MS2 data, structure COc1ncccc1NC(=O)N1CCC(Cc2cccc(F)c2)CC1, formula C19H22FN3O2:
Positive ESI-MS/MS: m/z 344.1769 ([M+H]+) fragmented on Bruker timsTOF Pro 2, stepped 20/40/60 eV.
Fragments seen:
92.037 [5%] [C5H4N2+] 109.045 [10%] [C7H6F+]
123.056 [6%] 136.027 [35%] [C6H4N2O2+]
151.051 [100%] [C7H7N2O2+] 194.134 [20%] [C12H17FN+]
220.113 [4%] [C13H15FNO+] 344.177 [24%] [C19H23FN3O2+]
